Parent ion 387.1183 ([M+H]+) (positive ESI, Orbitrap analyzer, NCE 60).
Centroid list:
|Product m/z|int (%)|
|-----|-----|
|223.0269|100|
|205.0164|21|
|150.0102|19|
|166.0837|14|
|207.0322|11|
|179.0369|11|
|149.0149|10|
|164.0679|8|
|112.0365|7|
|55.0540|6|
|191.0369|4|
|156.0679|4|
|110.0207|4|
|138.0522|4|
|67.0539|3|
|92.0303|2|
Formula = C17H18ClF3N4O
Smiles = O=C(NCC1CCN(CC(F)(F)F)C1)c1cc(-c2ccccc2Cl)n[nH]1
